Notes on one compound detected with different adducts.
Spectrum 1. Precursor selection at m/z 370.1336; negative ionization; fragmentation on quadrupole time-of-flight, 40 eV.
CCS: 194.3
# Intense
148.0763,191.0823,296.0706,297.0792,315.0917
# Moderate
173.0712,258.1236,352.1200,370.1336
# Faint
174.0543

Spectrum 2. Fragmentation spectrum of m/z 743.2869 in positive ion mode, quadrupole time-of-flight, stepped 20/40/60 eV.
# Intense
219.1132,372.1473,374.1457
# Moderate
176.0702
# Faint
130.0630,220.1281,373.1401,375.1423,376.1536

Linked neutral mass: 371.1409 from 370.1336 as [M-H]-; 371.1398 from 743.2869 as [2M+H]+
Provide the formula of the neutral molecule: C20H22ClN3O2. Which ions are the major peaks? from the [M-H]- precursor, 315.0917 C17H16ClN2O2-; 297.0792 C17H14ClN2O-; 191.0823 C10H11N2O2-; 173.0712 C10H9N2O-; 148.0763 C9H10NO-. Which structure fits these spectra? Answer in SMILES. O=C(c1cc2c([nH]c1=O)CCCC2)N1CCNCC1c1cccc(Cl)c1.
